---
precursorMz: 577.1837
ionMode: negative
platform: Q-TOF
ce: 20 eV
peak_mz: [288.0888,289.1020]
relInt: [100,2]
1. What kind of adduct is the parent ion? [2M-H]-
2. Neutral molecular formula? C15H15NO5
